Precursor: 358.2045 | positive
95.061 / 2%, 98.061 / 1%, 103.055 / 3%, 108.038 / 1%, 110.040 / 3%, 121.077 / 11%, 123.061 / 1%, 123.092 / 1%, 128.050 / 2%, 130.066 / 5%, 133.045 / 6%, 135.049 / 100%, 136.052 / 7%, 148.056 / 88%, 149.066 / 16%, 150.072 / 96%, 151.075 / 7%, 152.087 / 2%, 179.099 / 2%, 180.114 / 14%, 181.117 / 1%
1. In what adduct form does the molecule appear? [M+H]+
2. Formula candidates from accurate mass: C19H24FN5O (+2.1 ppm), C18H29ClFN3O (-3.1 ppm), C14H31NO9 (-7.4 ppm); 38 CHNOPSFCl formulas within 10 ppm
3. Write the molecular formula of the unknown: C19H24FN5O
4. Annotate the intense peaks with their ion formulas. 150.072 C9H9FN+, 148.056 C9H7FN+, 135.049 C8H6FN+
5. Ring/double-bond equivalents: 10
6. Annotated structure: CN1C(=O)CC(CNC(c2cncc(F)c2)C2CC2)C1c1cnn(C)c1
7. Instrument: Bruker timsTOF Pro 2
8. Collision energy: 40 eV
9. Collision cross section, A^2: 187.4
